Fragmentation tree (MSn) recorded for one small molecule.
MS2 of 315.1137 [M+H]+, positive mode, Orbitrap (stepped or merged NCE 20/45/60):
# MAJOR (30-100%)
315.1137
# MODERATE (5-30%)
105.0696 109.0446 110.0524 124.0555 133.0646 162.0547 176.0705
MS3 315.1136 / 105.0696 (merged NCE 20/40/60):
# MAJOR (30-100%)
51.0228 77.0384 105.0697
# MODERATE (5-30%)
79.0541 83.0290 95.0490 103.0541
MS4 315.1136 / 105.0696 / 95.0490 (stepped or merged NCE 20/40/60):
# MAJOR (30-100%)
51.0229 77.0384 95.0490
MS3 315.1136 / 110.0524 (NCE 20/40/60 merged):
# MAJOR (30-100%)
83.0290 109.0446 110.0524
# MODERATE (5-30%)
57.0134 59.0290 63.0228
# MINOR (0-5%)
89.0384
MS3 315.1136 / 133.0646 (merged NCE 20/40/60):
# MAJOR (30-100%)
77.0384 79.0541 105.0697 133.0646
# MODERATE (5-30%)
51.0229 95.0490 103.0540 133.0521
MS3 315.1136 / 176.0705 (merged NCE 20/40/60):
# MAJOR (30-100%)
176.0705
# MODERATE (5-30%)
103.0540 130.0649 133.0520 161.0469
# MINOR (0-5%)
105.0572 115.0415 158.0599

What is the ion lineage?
C17H16FN2O3+, minus C9H7FN2O3 gives C8H9+
C17H16FN2O3+, minus C8H7FN2O2 gives C9H9O+
C17H16FN2O3+, minus C7H6FNO gives C10H10NO2+
Question: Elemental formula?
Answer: C17H15FN2O3
Question: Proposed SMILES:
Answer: O=C(COc1cccc2c1CCNC2=O)Nc1ccc(F)cc1
